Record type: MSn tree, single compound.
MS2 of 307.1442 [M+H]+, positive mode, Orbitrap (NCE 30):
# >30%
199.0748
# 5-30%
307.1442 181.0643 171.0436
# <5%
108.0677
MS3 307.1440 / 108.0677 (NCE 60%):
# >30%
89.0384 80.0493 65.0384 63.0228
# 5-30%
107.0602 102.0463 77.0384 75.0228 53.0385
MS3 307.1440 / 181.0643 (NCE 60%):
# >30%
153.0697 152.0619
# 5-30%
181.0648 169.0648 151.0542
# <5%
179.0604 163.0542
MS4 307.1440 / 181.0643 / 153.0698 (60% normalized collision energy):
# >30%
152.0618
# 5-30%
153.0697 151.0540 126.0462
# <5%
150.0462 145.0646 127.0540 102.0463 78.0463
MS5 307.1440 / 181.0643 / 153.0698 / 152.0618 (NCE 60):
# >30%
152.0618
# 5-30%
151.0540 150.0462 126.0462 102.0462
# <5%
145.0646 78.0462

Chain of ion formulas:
C19H19N2O2+, minus C13H11O2 gives C6H8N2+
C19H19N2O2+, minus C6H10N2O gives C13H9O+, minus CO gives C12H9+, minus H gives C12H8+
Proposed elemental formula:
C19H18N2O2
What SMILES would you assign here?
CCOc1ccc2ccccc2c1C(=O)NCc1cccnc1
Chemical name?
2-ethoxy-N-(3-pyridinylmethyl)-1-naphthamide
